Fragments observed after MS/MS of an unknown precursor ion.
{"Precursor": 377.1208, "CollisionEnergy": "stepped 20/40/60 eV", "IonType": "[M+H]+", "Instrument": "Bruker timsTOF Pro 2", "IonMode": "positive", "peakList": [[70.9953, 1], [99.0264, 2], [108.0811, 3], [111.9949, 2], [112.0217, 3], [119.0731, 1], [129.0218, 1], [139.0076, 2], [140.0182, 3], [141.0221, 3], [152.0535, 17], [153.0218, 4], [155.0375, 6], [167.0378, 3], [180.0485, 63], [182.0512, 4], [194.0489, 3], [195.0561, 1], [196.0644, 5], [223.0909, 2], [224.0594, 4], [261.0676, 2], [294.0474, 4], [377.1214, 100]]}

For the [M+H]+ case the neutral comes to 377.1208 - 1.0073 = 376.1135 Da.
For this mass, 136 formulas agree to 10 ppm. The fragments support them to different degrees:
C15H22ClFN4O2S -0.2 ppm, 95%
C14H22FN4O3PS +0.3 ppm, 98%
C13H18F2N6O3S +1.6 ppm, 95%
C15H24N2O5S2 +2.3 ppm, 96%
C18H21ClN4OS +2.8 ppm, 100%
Fragment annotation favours C18H21ClN4OS, with a +2.8 ppm error and RDBE of 10.
Fragment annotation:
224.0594 C10H11ClN3O+, loss of C8H11NS
196.0644 C9H11ClN3+, loss of C9H11NOS
180.0485 C9H10NOS+, loss of C9H12ClN3
155.0375 C7H8ClN2+, loss of C11H14N2OS
153.0218 C7H6ClN2+, loss of C11H16N2OS
152.0535 C8H10NS+, loss of C10H12ClN3O
141.0221 C6H6ClN2+, loss of C12H16N2OS
The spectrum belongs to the C18H21ClN4OS compound Cc1nc(CC2CC2)sc1C(=O)N1CCN(c2ncccc2Cl)CC1.
